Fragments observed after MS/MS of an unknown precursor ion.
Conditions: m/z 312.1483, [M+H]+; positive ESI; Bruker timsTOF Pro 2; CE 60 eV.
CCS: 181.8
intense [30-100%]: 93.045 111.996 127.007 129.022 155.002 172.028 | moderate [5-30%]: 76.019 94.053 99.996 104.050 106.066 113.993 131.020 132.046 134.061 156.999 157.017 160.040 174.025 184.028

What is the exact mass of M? 311.1401
Deduce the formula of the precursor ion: C15H23ClN3O2+
Fragment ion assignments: 172.028 C6H7ClN3O+, 155.002 C6H4ClN2O+, 129.022 C5H6ClN2+, 127.007 C5H4ClN2+, 111.996 C5H3ClN+
Which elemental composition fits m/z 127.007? C5H4ClN2+
Which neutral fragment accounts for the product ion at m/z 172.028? C9H16O
Empirical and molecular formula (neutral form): C15H22ClN3O2
Rings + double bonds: 6
Which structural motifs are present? amide; alcohol; aniline nitrogen; pyridine; aryl chloride
What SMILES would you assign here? C1CCCC1NC(=O)c1cnc(NC(CC)CO)c(Cl)c1
Which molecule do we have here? 5-chloro-N-cyclopentyl-6-[(1-hydroxybutan-2-yl)amino]pyridine-3-carboxamide
